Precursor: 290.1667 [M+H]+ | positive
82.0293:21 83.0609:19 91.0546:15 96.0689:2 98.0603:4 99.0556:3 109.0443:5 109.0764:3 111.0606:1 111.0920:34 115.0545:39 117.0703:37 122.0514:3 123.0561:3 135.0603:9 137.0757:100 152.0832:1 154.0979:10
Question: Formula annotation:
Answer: C16H20FN3O
Question: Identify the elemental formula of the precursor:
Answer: C16H21FN3O+
Question: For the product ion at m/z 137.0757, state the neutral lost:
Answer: C7H11N3O
Question: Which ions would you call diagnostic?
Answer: 109.0443 = fluorobenzyl, 91.0546 = benzyl/tropylium
Question: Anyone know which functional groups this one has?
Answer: amide; benzene ring; pyrazole; aryl fluoride
Question: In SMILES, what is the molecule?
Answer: CCc1nn(C)cc1C(=O)NC(C)c1ccc(F)c(C)c1
Question: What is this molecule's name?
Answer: 3-ethyl-N-[(1R)-1-(4-fluoro-3-methylphenyl)ethyl]-1-methyl-1H-pyrazole-4-carboxamide
Question: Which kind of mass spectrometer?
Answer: Bruker timsTOF Pro 2
Question: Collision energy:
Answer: 40 eV
Question: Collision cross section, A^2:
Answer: 179.6
